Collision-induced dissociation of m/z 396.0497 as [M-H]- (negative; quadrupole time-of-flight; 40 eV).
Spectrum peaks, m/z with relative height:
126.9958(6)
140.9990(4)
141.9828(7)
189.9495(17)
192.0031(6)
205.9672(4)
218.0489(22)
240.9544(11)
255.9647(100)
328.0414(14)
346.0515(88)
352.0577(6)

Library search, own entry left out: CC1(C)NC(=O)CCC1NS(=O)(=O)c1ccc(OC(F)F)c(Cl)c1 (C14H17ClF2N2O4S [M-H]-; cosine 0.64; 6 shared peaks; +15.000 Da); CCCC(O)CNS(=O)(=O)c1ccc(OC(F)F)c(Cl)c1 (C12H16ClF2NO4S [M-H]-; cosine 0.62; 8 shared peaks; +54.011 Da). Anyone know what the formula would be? C15H18ClF2NO5S. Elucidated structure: c1(Cl)cc(S(=O)(=O)N2CCC(CCC(=O)O)CC2)ccc1OC(F)F.
